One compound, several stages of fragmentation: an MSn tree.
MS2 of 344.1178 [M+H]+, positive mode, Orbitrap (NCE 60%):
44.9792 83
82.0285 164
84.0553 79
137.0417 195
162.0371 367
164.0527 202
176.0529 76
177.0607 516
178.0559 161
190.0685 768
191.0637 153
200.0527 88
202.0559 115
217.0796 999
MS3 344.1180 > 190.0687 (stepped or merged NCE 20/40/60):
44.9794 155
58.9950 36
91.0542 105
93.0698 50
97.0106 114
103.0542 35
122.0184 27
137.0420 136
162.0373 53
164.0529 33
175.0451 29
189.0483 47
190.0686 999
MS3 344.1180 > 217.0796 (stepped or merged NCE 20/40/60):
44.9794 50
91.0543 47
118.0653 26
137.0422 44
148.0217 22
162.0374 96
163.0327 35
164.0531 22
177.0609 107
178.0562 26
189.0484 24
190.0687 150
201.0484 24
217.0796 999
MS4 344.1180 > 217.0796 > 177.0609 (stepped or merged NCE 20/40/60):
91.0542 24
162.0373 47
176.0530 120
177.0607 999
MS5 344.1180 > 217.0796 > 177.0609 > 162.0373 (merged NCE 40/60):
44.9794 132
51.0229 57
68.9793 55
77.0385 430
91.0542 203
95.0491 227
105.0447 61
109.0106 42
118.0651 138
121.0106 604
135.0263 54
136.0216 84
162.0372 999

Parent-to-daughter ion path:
C16H18N5O2S+ -(C5H6N4O2)-> C11H12NS+
C16H18N5O2S+ -(C4H5N3O2)-> C12H13N2S+ -(C2H2N)-> C10H11NS+ -(CH3)-> C9H8NS+
Formula: C16H17N5O2S
Smiles: Cc1ccc(C)c2sc(N3CC(OC(=O)c4cn(C)nn4)C3)nc12
